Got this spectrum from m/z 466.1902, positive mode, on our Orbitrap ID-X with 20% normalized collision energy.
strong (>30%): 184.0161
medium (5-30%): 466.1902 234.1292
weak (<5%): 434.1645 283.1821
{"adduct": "[M+H]+", "candidate_formulas": "C23H29ClFN3O4 (-0.3 ppm), C22H34Cl2FNO4 (-4.2 ppm), C21H25F6N3O2 (-4.7 ppm); 107 CHNOPSFCl formulas within 5 ppm", "formula": "C23H29ClFN3O4", "fragments": "234.1292 C14H17FNO+, 184.0161 C8H7ClNO2+", "class": "Benzene and substituted derivatives / Benzoic acids and derivatives", "smiles": "COc1cc(N)c(Cl)cc1C(=O)NC1CCN(CCCOc2ccc(F)cc2)CC1OC", "name": "cisapride"}
